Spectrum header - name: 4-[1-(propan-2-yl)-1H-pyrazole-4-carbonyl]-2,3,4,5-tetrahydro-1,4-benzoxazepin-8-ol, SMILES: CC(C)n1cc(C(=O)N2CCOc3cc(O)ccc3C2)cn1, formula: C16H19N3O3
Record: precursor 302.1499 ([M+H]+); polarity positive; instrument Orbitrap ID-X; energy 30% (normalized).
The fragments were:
137.0707 100 C7H9N2O+
95.0237 19 C4H3N2O+
180.1132 8 C9H14N3O+
138.0660 2 C6H8N3O+
